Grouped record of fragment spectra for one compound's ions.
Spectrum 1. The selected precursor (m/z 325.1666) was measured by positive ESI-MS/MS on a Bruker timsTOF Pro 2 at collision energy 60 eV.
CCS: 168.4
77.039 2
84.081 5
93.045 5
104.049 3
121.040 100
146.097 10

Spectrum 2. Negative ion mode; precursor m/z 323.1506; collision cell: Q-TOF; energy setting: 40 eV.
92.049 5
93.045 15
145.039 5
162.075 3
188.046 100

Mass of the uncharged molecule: 324.1593 from 325.1666 as [M+H]+; 324.1579 from 323.1506 as [M-H]-.
{"formula": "C18H20N4O2", "fragments": "from the [M-H]- precursor, 188.046 C9H6N3O2-, 145.039 C8H5N2O-, 93.045 C5H5N2-, 92.049 C6H6N-", "smiles": "CN(C(=O)Nc1ccncc1)C1CCCN(c2ccccc2)C1=O"}
